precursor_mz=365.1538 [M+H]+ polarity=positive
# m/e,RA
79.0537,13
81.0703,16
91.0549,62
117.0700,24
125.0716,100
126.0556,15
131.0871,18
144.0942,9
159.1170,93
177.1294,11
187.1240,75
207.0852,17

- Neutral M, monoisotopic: 364.1457
- Possible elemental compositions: C18H24N2O4S (+2.3 ppm), C16H27ClFN2O2P (-4.8 ppm), C20H25ClO4 (+6.6 ppm), C15H20N6O5 (-8.2 ppm), C15H26Cl2N4O2 (+8.9 ppm); 89 CHNOPSFCl formulas within 10 ppm
- Determine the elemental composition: C18H24N2O4S
- For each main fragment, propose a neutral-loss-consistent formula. 159.1170 C12H15+; 125.0716 C6H9N2O+; 91.0549 C7H7+
- Anything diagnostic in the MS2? 91.0549 = benzyl/tropylium
- 2D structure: O=C1CCC(=O)N1CCNS(=O)(=O)c1ccc(C2CCCCC2)cc1
- Instrument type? Bruker timsTOF Pro 2
- Collision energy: 40 eV
- Collision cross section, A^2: 201.5
